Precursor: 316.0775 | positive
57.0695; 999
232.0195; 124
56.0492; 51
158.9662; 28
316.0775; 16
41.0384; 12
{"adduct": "[M+H]+", "neutral_mass": "315.0696", "formula": "C14H18ClNO3S", "fragments": "232.0195 C9H11ClNO2S+; 57.0695 C4H9+; 56.0492 C3H6N+", "smiles": "CC(C)(C)C(=O)N1CC(S(=O)(=O)c2ccc(Cl)cc2)C1", "instrument": "Orbitrap ID-X", "collision_energy": "30% (normalized)"}
